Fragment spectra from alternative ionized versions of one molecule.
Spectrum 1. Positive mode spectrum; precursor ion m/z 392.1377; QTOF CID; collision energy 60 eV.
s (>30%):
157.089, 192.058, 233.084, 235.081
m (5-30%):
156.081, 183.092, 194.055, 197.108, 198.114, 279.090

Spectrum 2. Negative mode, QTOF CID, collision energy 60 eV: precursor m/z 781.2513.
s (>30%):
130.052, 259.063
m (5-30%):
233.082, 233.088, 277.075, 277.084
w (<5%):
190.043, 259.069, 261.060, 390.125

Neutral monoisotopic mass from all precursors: 391.1304 from 392.1377 as [M+H]+; 391.1293 from 781.2513 as [2M-H]-.
{"formula": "C19H22ClN3O4", "fragments": "from the [M+H]+ precursor, 233.084 C13H14ClN2+; 197.108 C13H13N2+; 183.092 C12H11N2+", "smiles": "Cc1ccc(-n2nc(C)c(CC(=O)N3CCOCC3C(=O)O)c2C)cc1Cl"}
